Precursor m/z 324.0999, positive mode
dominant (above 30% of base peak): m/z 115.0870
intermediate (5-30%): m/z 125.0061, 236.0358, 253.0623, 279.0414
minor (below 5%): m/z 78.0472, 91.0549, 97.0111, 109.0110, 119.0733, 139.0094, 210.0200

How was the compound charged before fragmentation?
[M+H]+
Best-fit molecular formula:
C12H16F3N3O2S
Rings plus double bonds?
5
Give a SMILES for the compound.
CCNC(=O)NCCN=S(=O)(c1ccccc1)C(F)(F)F
Which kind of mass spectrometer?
Bruker timsTOF Pro 2
Collision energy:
20/40/60 eV combined
Collision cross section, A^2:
164.6
